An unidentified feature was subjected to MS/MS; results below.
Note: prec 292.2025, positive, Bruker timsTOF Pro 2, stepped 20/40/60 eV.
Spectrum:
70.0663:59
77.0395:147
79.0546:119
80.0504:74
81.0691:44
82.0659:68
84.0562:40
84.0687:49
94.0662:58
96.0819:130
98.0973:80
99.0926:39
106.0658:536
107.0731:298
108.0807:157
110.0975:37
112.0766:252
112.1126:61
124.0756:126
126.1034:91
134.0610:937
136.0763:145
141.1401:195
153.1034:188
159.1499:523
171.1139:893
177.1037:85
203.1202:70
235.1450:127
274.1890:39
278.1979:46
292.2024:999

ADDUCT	[M+H]+
NEUTRAL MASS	291.1947
PRECURSOR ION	C16H26N3O2+
FRAGMENTS	171.1139 C8H15N2O2+, 134.0610 C8H8NO+, 106.0658 C7H8N+
FORMULA	C16H25N3O2
RDBE	6
GROUPS	amide; alcohol; tertiary amine; pyridine; piperazine
SMILES	CCC(O)CN1CCN(C(=O)Cc2ccc(C)nc2)CC1
